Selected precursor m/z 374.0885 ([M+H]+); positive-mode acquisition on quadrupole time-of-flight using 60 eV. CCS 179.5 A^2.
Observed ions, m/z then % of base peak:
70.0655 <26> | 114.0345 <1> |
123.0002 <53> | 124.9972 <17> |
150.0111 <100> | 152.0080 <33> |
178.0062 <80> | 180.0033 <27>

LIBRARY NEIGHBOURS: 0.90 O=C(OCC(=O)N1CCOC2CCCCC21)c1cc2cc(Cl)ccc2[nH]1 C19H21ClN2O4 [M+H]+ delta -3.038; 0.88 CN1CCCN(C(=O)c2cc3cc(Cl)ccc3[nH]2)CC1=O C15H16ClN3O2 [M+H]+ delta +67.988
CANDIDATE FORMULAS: C19H19NO3S2 (+1.6 ppm), C16H15ClF3N3O2 (+2.0 ppm), C14H20ClF3NO3P (-2.5 ppm); 137 CHNOPSFCl formulas within 10 ppm
FORMULA: C16H15ClF3N3O2
SMILES: O=C(NCC(F)(F)F)C1CCCN1C(=O)c1[nH]c2ccccc2c1Cl
